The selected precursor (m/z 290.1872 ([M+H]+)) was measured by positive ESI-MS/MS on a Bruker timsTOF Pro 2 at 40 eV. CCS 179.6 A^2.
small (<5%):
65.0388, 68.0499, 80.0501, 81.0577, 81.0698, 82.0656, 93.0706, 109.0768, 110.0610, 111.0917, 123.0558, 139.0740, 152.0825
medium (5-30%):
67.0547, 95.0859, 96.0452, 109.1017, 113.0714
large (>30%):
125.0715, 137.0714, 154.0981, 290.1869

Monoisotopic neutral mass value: 289.1790
Formula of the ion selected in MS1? C16H24N3O2+
Propose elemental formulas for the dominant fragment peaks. 154.0981 C7H12N3O+, 137.0714 C7H9N2O+, 125.0715 C6H9N2O+, 113.0714 C5H9N2O+, 109.1017 C8H13+, 96.0452 C5H6NO+, 95.0859 C7H11+, 67.0547 C5H7+
State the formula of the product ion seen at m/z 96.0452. C5H6NO+
What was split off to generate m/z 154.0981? C9H12O
Determine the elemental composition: C16H23N3O2
What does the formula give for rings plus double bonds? 7
Which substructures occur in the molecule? amide, phenol, pyrazole
Putative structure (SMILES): Cn1nc(O)c2c1CN(C(=O)CC1CC3CCC1C3)CC2
